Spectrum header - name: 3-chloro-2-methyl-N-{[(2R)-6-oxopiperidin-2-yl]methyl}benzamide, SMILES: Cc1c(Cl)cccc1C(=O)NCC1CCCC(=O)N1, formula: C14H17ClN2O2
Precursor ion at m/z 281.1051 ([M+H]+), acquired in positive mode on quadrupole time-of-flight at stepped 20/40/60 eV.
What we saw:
x: 89.0386 | intensity: 0.170 | assignment: C7H5+
x: 98.9997 | intensity: 0.080
x: 125.0157 | intensity: 0.700 | assignment: C7H6Cl+
x: 153.0109 | intensity: 1.000 | assignment: C8H6ClO+
x: 263.0949 | intensity: 0.109 | assignment: C14H16ClN2O+
x: 281.1055 | intensity: 0.124 | assignment: C14H18ClN2O2+
CCS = 167.7
